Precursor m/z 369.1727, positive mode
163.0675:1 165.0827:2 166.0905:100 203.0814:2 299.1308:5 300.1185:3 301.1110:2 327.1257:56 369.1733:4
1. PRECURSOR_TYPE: [M+H]+
2. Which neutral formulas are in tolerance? C20H21FN4O2 (+1.5 ppm), C18H26FN2O3P (-2.9 ppm), C16H30Cl2N2O3 (+5.6 ppm), C16H17FN10 (+8.8 ppm); 72 CHNOPSFCl formulas within 10 ppm
3. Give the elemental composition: C20H21FN4O2
4. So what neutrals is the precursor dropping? C3H6 (propene) to 327.1257
5. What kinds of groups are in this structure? amide, aniline nitrogen, benzene ring, pyridine, aryl fluoride
6. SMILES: c1(C)cc(C(=O)N2CCN(C)c3cc(F)ccc32)c2c(C(C)C)noc2n1
7. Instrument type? Bruker timsTOF Pro 2
8. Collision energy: 20 eV
9. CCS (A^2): 184.1
